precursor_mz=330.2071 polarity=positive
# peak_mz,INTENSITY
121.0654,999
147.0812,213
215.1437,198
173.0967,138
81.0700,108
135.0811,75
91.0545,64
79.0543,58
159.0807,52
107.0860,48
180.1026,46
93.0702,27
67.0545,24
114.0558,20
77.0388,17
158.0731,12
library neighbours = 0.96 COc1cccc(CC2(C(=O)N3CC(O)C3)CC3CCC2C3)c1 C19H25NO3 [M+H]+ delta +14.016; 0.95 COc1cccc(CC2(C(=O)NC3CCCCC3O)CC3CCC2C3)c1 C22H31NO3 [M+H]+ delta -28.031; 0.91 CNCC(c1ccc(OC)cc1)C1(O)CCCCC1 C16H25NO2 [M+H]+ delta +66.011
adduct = [M+H]+
candidate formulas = C20H27NO3 (+2.2 ppm), C15H28ClN5O (+4.8 ppm), C15H27F4NO2 (+6.2 ppm), C17H31NO3S (-8.0 ppm), C15H25F2N5O (-8.8 ppm); 18 CHNOPSFCl formulas within 10 ppm
formula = C20H27NO3
precursor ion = C20H28NO3+
smiles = c1c(CC2(C(=O)N3CCOCC3)CC3CCC2C3)cccc1OC
instrument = Bruker timsTOF Pro 2
collision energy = 40 eV
ccs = 174.4
